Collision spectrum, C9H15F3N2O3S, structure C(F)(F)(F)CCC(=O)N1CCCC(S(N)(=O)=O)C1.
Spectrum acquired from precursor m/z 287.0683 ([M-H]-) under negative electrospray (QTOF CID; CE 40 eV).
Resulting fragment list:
strong (>30%): 79.9813 [H2NO2S-] 163.0550 [C5H11N2O2S-]
medium (5-30%): 61.9705 [NOS-] 78.9733 [HNO2S-]
weak (<5%): 63.9624 [O2S-]
